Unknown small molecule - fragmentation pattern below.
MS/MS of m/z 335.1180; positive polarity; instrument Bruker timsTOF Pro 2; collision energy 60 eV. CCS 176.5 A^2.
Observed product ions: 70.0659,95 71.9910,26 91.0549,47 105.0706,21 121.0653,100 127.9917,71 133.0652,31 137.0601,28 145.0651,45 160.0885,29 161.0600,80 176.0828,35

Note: [M+H]+ assumed; M = 335.1180 - 1.0073 = 334.1107 Da.
79 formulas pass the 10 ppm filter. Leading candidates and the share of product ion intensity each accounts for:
C12H19FN4O4S -1.1 ppm, 100%
C15H18N4O3S +2.3 ppm, 100%
C13H23N2O4PS -2.7 ppm, 100%
C13H20FN2O5P +4.0 ppm, 96%
C10H19ClN8OS +4.8 ppm, 100%
Equal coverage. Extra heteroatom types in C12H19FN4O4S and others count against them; C15H18N4O3S stands (+2.3 ppm, RDBE 9).
Taking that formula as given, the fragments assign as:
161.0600 C10H9O2+, loss of C5H10N4OS
145.0651 C10H9O+, loss of C5H10N4O2S
137.0601 C8H9O2+, loss of C7H10N4OS
133.0652 C9H9O+, loss of C6H10N4O2S
127.9917 C3H2N3OS+, loss of C12H17NO2
121.0653 C8H9O+, loss of C7H10N4O2S
105.0706 C8H9+, loss of C7H10N4O3S
91.0549 C7H7+, loss of C8H12N4O3S; benzyl/tropylium
70.0659 C4H8N+, loss of C11H11N3O3S; pyrrolinium (proline/pyrrolidine immonium)
Possible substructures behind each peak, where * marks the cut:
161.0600 *CC(*)c1ccc(OC)cc1OC
137.0601 *c1ccc(OC)cc1OC
127.9917 *C(=O)Nc1cnns1
70.0659 *C1CCCN1*
The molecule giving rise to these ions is C1CCN(C(=O)Nc2cnns2)C1c1ccc(OC)cc1OC (C15H18N4O3S).
